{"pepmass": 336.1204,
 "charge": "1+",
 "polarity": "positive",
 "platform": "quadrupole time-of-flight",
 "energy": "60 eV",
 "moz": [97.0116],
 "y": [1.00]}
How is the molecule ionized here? [M+H]+. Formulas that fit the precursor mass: C16H21N3OS2 (+1.5 ppm), C10H18ClN7O4 (+6.7 ppm), C13H17N7O2S (-9.9 ppm); 66 CHNOPSFCl formulas within 10 ppm. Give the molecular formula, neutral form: C16H21N3OS2. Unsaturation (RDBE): 8. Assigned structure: s1cnc(C)c1C(=O)NCC1CCN(Cc2cccs2)CC1. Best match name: 4-methyl-N-({1-[(thiophen-2-yl)methyl]piperidin-4-yl}methyl)-1,3-thiazole-5-carboxamide.
